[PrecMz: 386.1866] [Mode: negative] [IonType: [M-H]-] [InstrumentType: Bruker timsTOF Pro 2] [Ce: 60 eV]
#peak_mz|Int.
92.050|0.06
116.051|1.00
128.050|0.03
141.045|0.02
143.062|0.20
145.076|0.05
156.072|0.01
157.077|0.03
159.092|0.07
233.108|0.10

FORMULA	C24H25N3O2
SMILES	C1C(NCc2cn(-c3ccccc3)nc2-c2ccc(C)cc2)CC12CC2C(=O)O
